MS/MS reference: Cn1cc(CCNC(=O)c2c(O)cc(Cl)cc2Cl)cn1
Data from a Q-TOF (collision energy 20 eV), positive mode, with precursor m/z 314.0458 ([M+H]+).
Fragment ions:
<pre>
109.077 [51%]
126.104 [100%]
188.951 [38%]
314.046 [74%]
</pre>
Ion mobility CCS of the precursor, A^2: 169.4
